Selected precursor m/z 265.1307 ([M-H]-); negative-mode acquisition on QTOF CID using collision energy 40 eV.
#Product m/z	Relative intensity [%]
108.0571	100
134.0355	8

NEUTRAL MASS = 266.1379
FORMULA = C12H18N4O3
SMILES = COC1CC(CO)N(C(=O)Nc2ccnnc2C)C1
NAME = (2S,4S)-2-(hydroxymethyl)-4-methoxy-N-(3-methylpyridazin-4-yl)pyrrolidine-1-carboxamide
